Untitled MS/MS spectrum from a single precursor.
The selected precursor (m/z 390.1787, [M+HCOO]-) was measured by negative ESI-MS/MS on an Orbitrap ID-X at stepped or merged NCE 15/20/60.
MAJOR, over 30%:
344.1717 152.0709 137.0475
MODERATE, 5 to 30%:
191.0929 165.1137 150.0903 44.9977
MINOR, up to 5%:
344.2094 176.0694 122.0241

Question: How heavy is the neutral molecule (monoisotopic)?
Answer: 345.1801
Question: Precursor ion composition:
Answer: C18H24N5O5-
Question: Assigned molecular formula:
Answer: C17H23N5O3
Question: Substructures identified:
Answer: methoxy; aniline nitrogen; urea; benzene ring; pyrimidine
Question: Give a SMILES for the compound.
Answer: COc1cc(NC(=O)Nc2c(C)nc(N(C)C)nc2C)cc(OC)c1
